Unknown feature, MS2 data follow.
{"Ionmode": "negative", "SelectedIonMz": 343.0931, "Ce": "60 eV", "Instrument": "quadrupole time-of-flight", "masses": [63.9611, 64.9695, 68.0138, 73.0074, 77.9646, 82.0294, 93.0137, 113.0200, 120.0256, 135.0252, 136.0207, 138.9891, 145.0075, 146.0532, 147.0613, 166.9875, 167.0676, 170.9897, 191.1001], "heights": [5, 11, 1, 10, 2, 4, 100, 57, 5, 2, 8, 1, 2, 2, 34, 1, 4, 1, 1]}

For [M-H]- the neutral molecule weighs 343.0931 + 1.0073 = 344.1004.
Taking C15H18F2N2O3S from the 93 candidates at 10 ppm (-0.7 ppm error, RDBE 7).
My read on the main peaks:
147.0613 C10H8F-, loss of C5H9FN2O3S
120.0256 C7H3FN-, loss of C8H14FNO3S
113.0200 C6H3F2-, loss of C9H14N2O3S
93.0137 C6H2F-, loss of C9H15FN2O3S
73.0074 C6H-, loss of C9H16F2N2O3S
64.9695 HO2S-, loss of C15H16F2N2O
63.9611 O2S-, loss of C15H17F2N2O
Which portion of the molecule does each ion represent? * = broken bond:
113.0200 *c1ccc(F)cc1F
Hence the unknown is CC(C)(C)C(NS(=O)(=O)Cc1ccon1)c1ccc(F)cc1F, corresponding to C15H18F2N2O3S.
Remember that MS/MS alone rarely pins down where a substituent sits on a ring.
